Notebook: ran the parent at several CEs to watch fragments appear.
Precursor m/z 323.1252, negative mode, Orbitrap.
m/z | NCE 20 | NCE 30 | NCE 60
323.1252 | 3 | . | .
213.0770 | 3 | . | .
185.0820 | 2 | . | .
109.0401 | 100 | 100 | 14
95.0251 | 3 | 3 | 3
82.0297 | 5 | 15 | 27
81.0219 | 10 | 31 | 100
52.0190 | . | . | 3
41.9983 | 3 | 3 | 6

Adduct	[M-H]-
Fragments	109.0401 C5H5N2O-
Formula	C16H16N6O2
Smiles	Cn1nccc1-c1cncc(CNC(=O)Cn2ncccc2=O)c1
